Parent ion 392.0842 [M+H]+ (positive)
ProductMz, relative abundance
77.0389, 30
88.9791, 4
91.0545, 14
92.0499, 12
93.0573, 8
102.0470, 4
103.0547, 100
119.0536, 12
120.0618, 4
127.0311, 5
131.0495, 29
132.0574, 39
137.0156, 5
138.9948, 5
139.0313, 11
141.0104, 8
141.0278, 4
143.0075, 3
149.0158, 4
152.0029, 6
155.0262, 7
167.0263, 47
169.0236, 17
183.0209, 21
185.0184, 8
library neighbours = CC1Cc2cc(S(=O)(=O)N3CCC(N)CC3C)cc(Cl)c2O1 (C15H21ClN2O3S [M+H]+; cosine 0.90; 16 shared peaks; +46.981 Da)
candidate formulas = C12H13F3N7O3P (-0.1 ppm), C12H22FNO8S2 (-0.4 ppm), C12H20ClF2N3O5S (-2.8 ppm), C18H18ClN3O3S (+3.0 ppm); 177 CHNOPSFCl formulas within 10 ppm
formula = C18H18ClN3O3S
groups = nitrile; sulfonamide; benzene ring; pyridine; aryl chloride
smiles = CC1Cc2cc(S(=O)(=O)N(CCC#N)Cc3ccccn3)cc(Cl)c2O1
name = 7-chloro-N-(2-cyanoethyl)-2-methyl-N-[(pyridin-2-yl)methyl]-2,3-dihydro-1-benzofuran-5-sulfonamide
instrument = Bruker timsTOF Pro 2
collision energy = 60 eV
ccs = 190.9
